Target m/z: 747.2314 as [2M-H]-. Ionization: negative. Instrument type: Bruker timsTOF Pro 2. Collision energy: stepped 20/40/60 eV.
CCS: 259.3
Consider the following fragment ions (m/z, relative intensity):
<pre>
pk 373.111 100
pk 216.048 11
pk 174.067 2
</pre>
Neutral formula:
C18H16F2N4O3
Compound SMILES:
COc1cc(C(=O)NCc2nc(-c3ccccc3)n[nH]2)ccc1OC(F)F
Name:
4-(difluoromethoxy)-3-methoxy-N-[(3-phenyl-1H-1,2,4-triazol-5-yl)methyl]benzamide
